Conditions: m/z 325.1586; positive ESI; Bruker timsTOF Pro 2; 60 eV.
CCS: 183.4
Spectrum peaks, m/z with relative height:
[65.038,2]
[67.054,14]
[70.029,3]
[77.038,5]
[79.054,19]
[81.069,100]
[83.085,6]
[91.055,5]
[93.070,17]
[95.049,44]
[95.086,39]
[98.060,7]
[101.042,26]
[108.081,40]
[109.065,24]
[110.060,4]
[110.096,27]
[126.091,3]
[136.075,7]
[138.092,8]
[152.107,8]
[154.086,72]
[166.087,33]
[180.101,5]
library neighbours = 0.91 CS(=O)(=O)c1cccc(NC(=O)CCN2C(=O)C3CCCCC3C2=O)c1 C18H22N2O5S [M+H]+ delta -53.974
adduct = [M+H]+
formula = C16H24N2O3S
smiles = O=C(CCN1C(=O)C2CCCCC2C1=O)NC1CCSCC1
name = 3-(1,3-dioxo-octahydro-1H-isoindol-2-yl)-N-(thian-4-yl)propanamide
